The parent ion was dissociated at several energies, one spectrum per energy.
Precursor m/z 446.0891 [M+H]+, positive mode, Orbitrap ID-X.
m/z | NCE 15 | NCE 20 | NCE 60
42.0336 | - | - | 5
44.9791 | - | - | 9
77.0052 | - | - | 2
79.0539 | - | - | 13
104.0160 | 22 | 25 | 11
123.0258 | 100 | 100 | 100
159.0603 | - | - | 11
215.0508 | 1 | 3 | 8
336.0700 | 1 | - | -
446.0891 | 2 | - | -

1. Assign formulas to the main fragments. 159.0603 C11H8F+, 123.0258 C7H7S+, 104.0160 C3H6NOS+, 79.0539 C6H7+
2. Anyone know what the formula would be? C22H20FNO4S2
3. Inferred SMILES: O=C(c1cccc(Oc2ccc(F)cc2)c1)N1CCC(c2cccs2)S(=O)(=O)CC1
